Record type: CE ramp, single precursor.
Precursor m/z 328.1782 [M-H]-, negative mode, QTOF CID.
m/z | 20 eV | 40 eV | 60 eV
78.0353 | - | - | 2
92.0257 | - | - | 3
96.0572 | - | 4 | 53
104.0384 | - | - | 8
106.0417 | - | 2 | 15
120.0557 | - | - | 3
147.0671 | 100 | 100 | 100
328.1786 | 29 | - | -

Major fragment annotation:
147.0671 C7H7N4-
Formula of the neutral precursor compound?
C17H23N5O2
Propose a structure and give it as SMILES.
C1CCC1(NC(=O)Nc1ccnc2cc(C)nn12)C1CCCCO1
What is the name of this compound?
1-{2-methylpyrazolo[1,5-a]pyrimidin-7-yl}-3-[1-(oxan-2-yl)cyclobutyl]urea
